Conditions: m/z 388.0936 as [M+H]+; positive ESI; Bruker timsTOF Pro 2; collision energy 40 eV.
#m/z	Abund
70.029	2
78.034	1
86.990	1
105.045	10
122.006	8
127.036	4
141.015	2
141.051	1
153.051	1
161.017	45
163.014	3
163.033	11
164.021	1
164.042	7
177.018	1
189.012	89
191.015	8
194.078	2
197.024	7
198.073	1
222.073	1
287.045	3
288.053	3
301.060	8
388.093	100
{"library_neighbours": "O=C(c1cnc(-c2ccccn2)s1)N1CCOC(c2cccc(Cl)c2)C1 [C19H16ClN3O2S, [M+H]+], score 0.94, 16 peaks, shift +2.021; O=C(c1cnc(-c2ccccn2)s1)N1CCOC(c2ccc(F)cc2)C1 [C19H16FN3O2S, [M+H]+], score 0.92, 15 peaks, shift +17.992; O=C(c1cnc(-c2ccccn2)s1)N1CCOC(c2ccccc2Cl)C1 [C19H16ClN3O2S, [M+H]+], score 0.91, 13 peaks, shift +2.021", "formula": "C19H15F2N3O2S", "smiles": "O=C(c1cnc(-c2ccccn2)s1)N1CCOC(c2ccc(F)cc2F)C1"}
